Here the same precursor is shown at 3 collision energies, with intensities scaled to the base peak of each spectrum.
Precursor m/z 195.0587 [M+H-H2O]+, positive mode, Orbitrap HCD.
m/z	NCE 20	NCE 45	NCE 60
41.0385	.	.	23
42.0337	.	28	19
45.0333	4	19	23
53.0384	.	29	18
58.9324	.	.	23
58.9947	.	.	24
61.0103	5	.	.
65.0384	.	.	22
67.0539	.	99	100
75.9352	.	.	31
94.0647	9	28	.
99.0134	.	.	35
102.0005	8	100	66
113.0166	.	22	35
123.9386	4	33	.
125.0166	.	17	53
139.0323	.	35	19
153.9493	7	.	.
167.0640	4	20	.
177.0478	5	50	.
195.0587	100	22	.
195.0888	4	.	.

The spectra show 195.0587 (C9H11N2OS+) as the strongest signal at low energy, with 67.0539 (C5H7+) taking its place at high energy.
Question: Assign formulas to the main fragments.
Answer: 177.0478 C9H9N2S+; 167.0640 C8H11N2S+; 139.0323 C6H7N2S+; 125.0166 C5H5N2S+; 113.0166 C4H5N2S+; 94.0647 C6H8N+; 67.0539 C5H7+; 65.0384 C5H5+
Question: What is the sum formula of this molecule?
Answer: C9H12N2O2S
Question: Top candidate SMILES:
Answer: O=C(O)C1CCCN(c2nccs2)C1
